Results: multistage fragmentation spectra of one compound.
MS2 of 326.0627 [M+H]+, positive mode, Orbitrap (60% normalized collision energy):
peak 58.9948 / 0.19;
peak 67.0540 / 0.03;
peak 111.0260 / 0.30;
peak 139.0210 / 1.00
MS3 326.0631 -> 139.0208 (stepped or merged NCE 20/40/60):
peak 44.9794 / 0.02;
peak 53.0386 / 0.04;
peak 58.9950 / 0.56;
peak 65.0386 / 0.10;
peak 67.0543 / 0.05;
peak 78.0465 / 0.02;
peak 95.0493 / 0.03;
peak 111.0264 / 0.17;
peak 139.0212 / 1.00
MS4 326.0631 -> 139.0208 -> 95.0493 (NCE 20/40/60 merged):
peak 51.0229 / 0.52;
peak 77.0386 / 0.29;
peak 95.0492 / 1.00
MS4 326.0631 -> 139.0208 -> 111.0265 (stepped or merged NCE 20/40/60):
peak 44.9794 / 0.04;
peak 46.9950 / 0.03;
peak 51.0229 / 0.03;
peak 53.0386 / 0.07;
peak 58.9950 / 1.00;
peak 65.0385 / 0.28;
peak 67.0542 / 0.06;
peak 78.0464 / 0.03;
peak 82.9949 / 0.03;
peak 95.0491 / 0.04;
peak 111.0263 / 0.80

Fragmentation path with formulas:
C13H16N3O3S2+ -(C6H9N3O2S)-> C7H7OS+ -(CS)-> C6H7O+
C13H16N3O3S2+ -(C6H9N3O2S)-> C7H7OS+ -(CO)-> C6H7S+
Based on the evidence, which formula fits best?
C13H15N3O3S2
Canonical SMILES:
Cc1scc(C(=O)NS(=O)(=O)c2cnc3n2CCC3)c1C
